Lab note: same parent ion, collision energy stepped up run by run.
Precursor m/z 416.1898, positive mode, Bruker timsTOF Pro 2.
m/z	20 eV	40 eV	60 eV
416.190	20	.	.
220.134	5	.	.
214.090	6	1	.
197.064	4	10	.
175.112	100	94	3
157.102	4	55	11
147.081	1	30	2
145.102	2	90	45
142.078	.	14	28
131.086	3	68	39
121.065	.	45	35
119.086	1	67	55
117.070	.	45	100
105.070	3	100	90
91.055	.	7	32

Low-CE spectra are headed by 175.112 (C12H15O+); high-CE spectra are headed by 117.070 (C9H9+).
1. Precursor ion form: [M+H]+
2. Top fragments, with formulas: 197.064 C10H13O2S+, 175.112 C12H15O+, 157.102 C12H13+, 147.081 C10H11O+, 145.102 C11H13+, 142.078 C11H10+, 131.086 C10H11+, 119.086 C9H11+
3. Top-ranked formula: C23H29NO4S
4. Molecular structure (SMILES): N(C(=O)C1(c2ccc(C)cc2)CCOCC1)C(C)c1ccc(S(=O)(=O)CC)cc1
